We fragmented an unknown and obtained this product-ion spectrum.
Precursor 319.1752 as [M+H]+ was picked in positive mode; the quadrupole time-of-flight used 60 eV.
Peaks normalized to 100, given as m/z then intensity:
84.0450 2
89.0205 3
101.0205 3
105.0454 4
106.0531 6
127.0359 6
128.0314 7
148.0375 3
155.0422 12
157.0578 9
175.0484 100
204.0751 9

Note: [M+H]+ assumed; M = 319.1752 - 1.0073 = 318.1679 Da.
Elemental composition C14H21F3N4O (+3.7 ppm, RDBE 5), picked from 27 formulas within 10 ppm.
Reading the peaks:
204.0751 C8H9F3N3+, loss of C6H13NO
175.0484 C7H6F3N2+, loss of C7H16N2O
Which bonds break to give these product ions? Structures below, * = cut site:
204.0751 *CN1CCc2[nH]nc(C(F)(F)F)c2C1
175.0484 *CCc1[nH]nc(C(F)(F)F)c1C*
Hence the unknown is CC(C)(C)NC(=O)CCN1CCc2[nH]nc(C(F)(F)F)c2C1, corresponding to C14H21F3N4O.
